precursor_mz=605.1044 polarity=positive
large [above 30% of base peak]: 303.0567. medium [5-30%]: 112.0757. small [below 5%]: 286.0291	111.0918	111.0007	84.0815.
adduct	[2M+H]+
neutral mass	302.0492
formula	C12H15ClN2O3S
diagnostic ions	84.0815 = tetrahydropyridinium (piperidine type)
groups	lactam; sulfonamide; benzene ring; aryl chloride
smiles	CC1NC(=O)CCC1NS(=O)(=O)c1ccccc1Cl
instrument	Bruker timsTOF Pro 2
collision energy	20/40/60 eV combined
ccs	218.6
